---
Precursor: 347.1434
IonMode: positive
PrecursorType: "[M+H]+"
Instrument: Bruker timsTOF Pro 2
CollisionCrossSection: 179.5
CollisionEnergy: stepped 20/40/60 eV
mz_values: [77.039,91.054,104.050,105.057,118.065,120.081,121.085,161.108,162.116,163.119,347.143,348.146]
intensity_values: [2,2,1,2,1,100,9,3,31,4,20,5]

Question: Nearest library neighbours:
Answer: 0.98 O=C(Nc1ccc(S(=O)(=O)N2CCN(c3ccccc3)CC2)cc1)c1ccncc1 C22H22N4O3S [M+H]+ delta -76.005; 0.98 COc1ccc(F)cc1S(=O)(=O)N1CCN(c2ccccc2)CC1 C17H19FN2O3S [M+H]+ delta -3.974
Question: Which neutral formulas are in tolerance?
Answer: C14H25ClF2O5 (+0.8 ppm), C18H22N2O3S (+2.9 ppm), C13H26ClF2N2O2P (-7.9 ppm), C23H22OS (-8.7 ppm); 79 CHNOPSFCl formulas within 10 ppm
Question: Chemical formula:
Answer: C18H22N2O3S
Question: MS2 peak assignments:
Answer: 162.116 C10H14N2+, 161.108 C10H13N2+, 120.081 C8H10N+
Question: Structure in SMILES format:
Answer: COc1ccc(C)cc1S(=O)(=O)N1CCN(c2ccccc2)CC1
